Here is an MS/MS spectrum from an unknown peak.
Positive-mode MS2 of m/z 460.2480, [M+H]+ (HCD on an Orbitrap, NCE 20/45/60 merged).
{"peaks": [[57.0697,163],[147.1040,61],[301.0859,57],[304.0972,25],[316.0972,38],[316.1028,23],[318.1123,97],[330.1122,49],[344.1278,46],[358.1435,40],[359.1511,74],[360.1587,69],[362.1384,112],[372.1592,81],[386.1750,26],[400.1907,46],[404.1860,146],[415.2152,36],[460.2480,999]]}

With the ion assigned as [M+H]+, the free molecule has mass 460.2480 - 1.0073 = 459.2407.
Exam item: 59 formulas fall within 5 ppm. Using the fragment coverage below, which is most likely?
C27H35F2NOS 0.0 ppm, 95%
C19H31F2N7O4 +0.4 ppm, 87%
C29H33NO4 -0.5 ppm, 95%
C14H37N9O4S2 -0.6 ppm, 88%
C22H33N7O2S -2.0 ppm, 92%
Parsimony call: C29H33NO4 (-0.5 ppm, RDBE 14) beats C27H35F2NOS, which covers the fragments equally but needs more heteroatom kinds.
Fragment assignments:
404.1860 C25H26NO4+, loss of butene (C4H8)
372.1592 C24H22NO3+, loss of C5H12O
362.1384 C22H20NO4+, loss of C7H14
360.1587 C23H22NO3+, loss of C6H12O
359.1511 C23H21NO3+, loss of C6H13O
318.1123 C20H16NO3+, loss of C9H18O
57.0697 C4H9+, loss of C25H25NO4; butyl cation
State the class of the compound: Benzene and substituted derivatives / Terphenyls
Best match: Trifarotene (C29H33NO4), SMILES CC(C)(C)c1cc(-c2cc(-c3ccc(C(=O)O)cc3)ccc2OCCO)ccc1N1CCCC1
